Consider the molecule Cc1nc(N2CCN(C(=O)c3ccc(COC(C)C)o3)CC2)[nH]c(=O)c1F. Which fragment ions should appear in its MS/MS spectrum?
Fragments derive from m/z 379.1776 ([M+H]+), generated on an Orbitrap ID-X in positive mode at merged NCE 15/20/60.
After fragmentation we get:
[53.038, 49][C4H5+] [69.033, 88][C4H5O+] [81.033, 155][C5H5O+] [83.060, 28][C4H7N2+] [97.028, 92][C5H5O2+] [109.028, 62][C6H5O2+] [125.023, 21][C6H5O3+] [167.070, 51][C9H11O3+] [168.057, 23][C7H7FN3O+] [182.072, 75][C8H9FN3O+] [209.083, 225][C9H10FN4O+] [210.091, 25] [237.078, 43][C10H10FN4O2+] [319.120, 1000][C15H16FN4O3+] [379.177, 116][C18H24FN4O4+]
